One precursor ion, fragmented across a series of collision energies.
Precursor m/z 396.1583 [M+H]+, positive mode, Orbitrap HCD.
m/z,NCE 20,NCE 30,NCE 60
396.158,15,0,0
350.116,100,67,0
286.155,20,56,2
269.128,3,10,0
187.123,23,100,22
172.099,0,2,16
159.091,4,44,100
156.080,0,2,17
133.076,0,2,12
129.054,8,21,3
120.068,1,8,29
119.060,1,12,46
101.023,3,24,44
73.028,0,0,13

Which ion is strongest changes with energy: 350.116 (C16H20N3O4S+) at the low end, 159.091 (C10H11N2+) at the high end.
Q: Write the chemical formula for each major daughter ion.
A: 350.116 C16H20N3O4S+; 286.155 C16H20N3O2+; 269.128 C16H17N2O2+; 187.123 C12H15N2+; 172.099 C11H12N2+; 159.091 C10H11N2+; 156.080 C11H10N+; 133.076 C8H9N2+
Q: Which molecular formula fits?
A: C18H25N3O5S
Q: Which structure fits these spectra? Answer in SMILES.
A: CCOC(=O)CCC(=O)N1CCC(N2c3ccccc3N(C)S2(=O)=O)CC1
